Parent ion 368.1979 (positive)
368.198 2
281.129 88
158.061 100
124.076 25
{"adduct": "[M+H]+", "neutral_mass": "367.1896", "candidate_formulas": "C21H25N3O3 (+2.8 ppm), C11H23F6N7 (-3.5 ppm), C21H25F4N (-4.6 ppm), C11H29N9OS2 (-8.2 ppm), C15H30ClN3O5 (+8.8 ppm); 46 CHNOPSFCl formulas within 10 ppm", "formula": "C21H25N3O3", "fragments": "281.129 C17H17N2O2+, 158.061 C10H8NO+, 124.076 C7H10NO+", "name": "2-methyl-N-[2-(5-methylfuran-2-yl)-2-(morpholin-4-yl)ethyl]-1H-indole-3-carboxamide", "smiles": "c1cccc2[nH]c(C)c(C(=O)NCC(c3ccc(C)o3)N3CCOCC3)c12", "instrument": "Bruker timsTOF Pro 2", "collision_energy": "20 eV", "ccs": "190.9"}
